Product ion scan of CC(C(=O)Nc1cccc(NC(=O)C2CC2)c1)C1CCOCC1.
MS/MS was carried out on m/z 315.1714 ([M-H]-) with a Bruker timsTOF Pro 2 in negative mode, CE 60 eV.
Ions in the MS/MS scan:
strong (>30%): 107.062 133.040
medium (5-30%): 84.046 90.035 134.061 146.048 161.071 174.079 175.088 201.068 229.099
weak (<5%): 91.030 106.054 145.043 173.071 214.074
